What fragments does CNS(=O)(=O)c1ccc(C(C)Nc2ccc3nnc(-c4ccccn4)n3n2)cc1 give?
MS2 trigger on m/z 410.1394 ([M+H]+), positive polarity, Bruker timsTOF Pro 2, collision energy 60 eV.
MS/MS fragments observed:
315.136 6 C18H15N6+
213.089 84 C10H9N6+
212.081 11
198.079 8 C10H8N5+
186.078 8
184.075 5
134.097 100
133.089 5
130.065 5
121.065 9
119.073 50 C8H9N+
118.066 10 C8H8N+
105.045 33
103.054 10 C8H7+
91.054 8 C7H7+
78.034 11 C5H4N+
77.039 7 C6H5+
Collision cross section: 191.1
